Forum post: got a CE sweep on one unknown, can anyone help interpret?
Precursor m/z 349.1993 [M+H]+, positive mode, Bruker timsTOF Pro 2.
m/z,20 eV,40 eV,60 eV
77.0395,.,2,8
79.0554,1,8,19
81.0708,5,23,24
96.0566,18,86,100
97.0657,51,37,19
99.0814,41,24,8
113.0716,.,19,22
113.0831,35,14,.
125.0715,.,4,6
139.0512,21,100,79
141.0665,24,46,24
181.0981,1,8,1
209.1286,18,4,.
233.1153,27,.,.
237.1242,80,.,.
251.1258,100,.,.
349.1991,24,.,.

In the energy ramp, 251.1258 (C10H15N6O2+) starts as the base peak and 96.0566 (C4H6N3+) ends as it.
FORMULA: C16H24N6O3
SMILES: O(CC1CCCCO1)c1c(C(=O)NCc2cnn(C)n2)c(C)nn1C
NAME: 1,3-dimethyl-N-[(2-methyl-2H-1,2,3-triazol-4-yl)methyl]-5-[(oxan-2-yl)methoxy]-1H-pyrazole-4-carboxamide
